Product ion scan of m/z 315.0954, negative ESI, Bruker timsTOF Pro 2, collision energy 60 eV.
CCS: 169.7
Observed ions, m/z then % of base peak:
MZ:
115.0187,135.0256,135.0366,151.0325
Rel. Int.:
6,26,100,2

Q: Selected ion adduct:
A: [M-H]-
Q: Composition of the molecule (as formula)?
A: C17H14F2N2O2
Q: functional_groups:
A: amide; lactam; benzene ring; aryl fluoride
Q: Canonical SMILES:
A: O=C1CCN(C(=O)Cc2cccc(F)c2)c2ccc(F)cc2N1
Q: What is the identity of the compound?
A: 8-fluoro-5-[2-(3-fluorophenyl)acetyl]-2,3,4,5-tetrahydro-1H-1,5-benzodiazepin-2-one
